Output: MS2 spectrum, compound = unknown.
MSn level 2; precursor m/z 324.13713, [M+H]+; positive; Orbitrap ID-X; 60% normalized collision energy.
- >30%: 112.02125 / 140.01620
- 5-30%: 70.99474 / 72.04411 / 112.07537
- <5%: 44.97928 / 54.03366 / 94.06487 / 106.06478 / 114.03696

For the [M+H]+ case the neutral comes to 324.13713 - 1.0073 = 323.1299 Da.
Within 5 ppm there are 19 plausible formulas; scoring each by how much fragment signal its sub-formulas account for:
C13H23F2N3S2 -0.9 ppm, 44%
C10H22ClN7OS +1.1 ppm, 100%
C15H21N3O3S -1.6 ppm, 100%
C9H22N7O2PS +1.6 ppm, 100%
C15H24ClF2NS +3.9 ppm, 44%
Candidate C15H21N3O3S preferred (-1.6 ppm, RDBE 7); candidates such as C10H22ClN7OS achieve the same coverage only with more heteroatom kinds.
Here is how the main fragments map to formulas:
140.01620 C6H6NOS+, loss of C9H16N2O2
114.03696 C5H8NS+, loss of C10H14N2O3
112.07537 C6H10NO+, loss of C9H12N2O2S
112.02125 C5H6NS+, loss of C10H16N2O3
72.04411 C3H6NO+, loss of C12H16N2O2S
Likely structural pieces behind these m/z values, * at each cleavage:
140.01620 *C(=O)c1sc(C)nc1C
114.03696 *c1sc(C)nc1C
112.07537 *C1CC2OCCC2N1*
112.02125 *c1sc(C)nc1C
Pretty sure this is Cc1nc(C)c(C(=O)N2C(C(=O)N(C)C)CC3OCCC32)s1 - formula checks out as C15H21N3O3S.
Be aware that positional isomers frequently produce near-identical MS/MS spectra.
